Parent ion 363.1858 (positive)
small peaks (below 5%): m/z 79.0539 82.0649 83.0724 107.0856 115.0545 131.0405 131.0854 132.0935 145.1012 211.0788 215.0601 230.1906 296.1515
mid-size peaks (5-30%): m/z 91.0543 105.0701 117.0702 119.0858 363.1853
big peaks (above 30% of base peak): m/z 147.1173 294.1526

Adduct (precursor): [M+H]+. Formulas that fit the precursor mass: C18H26N4O2S (+2.4 ppm), C11H23FN10OS (+6.7 ppm), C15H30N4O2S2 (-6.9 ppm); 59 CHNOPSFCl formulas within 10 ppm. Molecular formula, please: C18H26N4O2S. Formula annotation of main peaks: 294.1526 C16H24NO2S+; 147.1173 C11H15+; 132.0935 C10H12+. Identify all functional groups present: sulfonamide, benzene ring, piperidine. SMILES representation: Cc1c(C)c(C)c(S(=O)(=O)N2CCCC(n3cncn3)C2)c(C)c1C. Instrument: Bruker timsTOF Pro 2. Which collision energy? 20/40/60 eV combined. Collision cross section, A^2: 186.8.
